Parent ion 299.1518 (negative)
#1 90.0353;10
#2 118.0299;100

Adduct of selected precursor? [M-H]-
Which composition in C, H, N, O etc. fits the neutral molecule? C16H20N4O2
Composition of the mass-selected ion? C16H19N4O2-
What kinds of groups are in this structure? amide; phenol; secondary amine; benzene ring; piperidine; pyrazole
Give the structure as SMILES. O=C(NCC1CCNCC1)c1cc(-c2ccccc2O)[nH]n1
Instrument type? Bruker timsTOF Pro 2
Collision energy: 60 eV
CCS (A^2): 183.0
